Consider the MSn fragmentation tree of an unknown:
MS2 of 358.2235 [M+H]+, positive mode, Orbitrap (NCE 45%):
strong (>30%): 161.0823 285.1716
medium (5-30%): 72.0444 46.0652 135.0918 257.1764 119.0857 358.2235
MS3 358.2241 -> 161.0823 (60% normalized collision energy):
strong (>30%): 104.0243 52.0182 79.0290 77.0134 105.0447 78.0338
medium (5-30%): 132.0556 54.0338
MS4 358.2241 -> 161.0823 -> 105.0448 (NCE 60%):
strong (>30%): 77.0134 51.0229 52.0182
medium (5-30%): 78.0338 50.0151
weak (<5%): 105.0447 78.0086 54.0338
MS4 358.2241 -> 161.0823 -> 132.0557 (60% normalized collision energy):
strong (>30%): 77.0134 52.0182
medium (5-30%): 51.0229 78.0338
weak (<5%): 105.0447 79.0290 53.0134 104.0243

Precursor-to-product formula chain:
C19H28N5O2+ -(C11H19NO2)-> C8H9N4+ -(C2H4N2)-> C6H5N2+
C19H28N5O2+ -(C11H19NO2)-> C8H9N4+ -(CH3N)-> C7H6N3+
{"formula": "C19H27N5O2", "smiles": "C1(C2CCN(c3cc(C#N)nc(CC)n3)CC2)CCC(C(=O)N(C)C)O1"}
